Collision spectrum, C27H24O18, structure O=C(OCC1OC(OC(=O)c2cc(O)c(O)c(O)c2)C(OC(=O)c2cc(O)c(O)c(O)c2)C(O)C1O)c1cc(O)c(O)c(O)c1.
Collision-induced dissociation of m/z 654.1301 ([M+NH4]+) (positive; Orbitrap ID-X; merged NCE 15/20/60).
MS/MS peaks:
mass 153.0183 h 100
mass 467.0818 h 31
mass 449.0714 h 13
mass 237.0396 h 10
mass 143.0340 h 8
mass 79.0177 h 6
mass 297.0608 h 6
mass 125.0233 h 4
mass 279.0506 h 3
